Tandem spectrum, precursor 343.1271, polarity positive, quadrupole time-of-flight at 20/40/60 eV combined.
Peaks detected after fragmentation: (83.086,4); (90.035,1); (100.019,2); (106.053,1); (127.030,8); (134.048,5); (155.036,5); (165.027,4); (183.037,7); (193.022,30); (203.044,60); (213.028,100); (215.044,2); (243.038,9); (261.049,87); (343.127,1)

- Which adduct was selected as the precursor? [M+H]+
- What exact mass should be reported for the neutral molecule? 342.1191
- Which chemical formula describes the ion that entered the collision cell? C16H18F3N2O3+
- Annotate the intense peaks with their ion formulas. 261.049 C10H8F3N2O3+; 213.028 C9H4F3N2O+; 203.044 C8H6F3N2O+
- Give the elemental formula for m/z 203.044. C8H6F3N2O+
- The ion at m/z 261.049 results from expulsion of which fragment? C6H10
- Write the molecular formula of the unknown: C16H17F3N2O3
- Determine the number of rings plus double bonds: 8
- Which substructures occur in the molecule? amide; benzene ring; trifluoromethyl
- Give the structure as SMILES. O=C(COC1CCCCC1)Nc1cccc2oc(C(F)(F)F)nc12
